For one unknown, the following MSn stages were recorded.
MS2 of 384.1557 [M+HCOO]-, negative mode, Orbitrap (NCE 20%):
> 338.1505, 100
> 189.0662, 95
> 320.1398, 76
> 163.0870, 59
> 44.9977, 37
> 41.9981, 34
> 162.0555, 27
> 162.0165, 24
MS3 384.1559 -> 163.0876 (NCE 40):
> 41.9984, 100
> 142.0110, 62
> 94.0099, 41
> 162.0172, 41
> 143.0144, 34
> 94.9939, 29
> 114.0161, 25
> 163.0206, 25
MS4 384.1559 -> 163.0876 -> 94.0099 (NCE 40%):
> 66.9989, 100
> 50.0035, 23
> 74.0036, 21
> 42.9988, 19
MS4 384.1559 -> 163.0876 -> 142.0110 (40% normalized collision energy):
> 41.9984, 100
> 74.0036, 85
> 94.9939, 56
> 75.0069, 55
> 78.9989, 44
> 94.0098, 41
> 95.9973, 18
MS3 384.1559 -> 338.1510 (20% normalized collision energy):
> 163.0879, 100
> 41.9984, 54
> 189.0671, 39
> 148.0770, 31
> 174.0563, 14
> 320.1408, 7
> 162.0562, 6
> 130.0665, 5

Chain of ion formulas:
C20H22N3O5- -(C11H11NO4)-> C9H11N2O-
C20H22N3O5- -(CH2O2)-> C19H20N3O3-
Give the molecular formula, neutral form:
C19H21N3O3
Candidate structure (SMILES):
O=C(NCCNC(=O)c1ccccc1)NC1c2ccccc2CC1O
